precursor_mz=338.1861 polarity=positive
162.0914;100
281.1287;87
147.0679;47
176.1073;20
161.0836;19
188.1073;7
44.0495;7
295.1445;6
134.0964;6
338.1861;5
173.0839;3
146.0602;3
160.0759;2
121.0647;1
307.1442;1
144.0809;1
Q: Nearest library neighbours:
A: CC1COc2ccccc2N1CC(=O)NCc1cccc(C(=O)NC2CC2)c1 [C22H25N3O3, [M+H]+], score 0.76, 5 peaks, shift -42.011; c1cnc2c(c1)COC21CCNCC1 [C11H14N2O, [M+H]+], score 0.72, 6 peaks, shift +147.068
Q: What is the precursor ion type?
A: [M+H]+
Q: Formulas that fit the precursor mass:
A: C20H23N3O2 (-0.6 ppm), C15H24ClN7 (+1.9 ppm), C13H23N9S (-2.6 ppm), C17H24FN3O3 (-4.0 ppm); 14 CHNOPSFCl formulas within 5 ppm
Q: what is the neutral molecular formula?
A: C20H23N3O2
Q: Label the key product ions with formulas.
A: 281.1287 C17H17N2O2+; 176.1073 C11H14NO+; 162.0914 C10H12NO+
Q: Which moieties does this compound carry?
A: tertiary amine, aniline nitrogen, carbamate, benzene ring, pyrrolidine
Q: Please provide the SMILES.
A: CN1CCC2(C)c3cc(OC(=O)Nc4ccccc4)ccc3N(C)C12
Q: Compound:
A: Phenserine
Q: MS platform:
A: Orbitrap ID-X
Q: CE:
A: NCE 15/20/60 merged
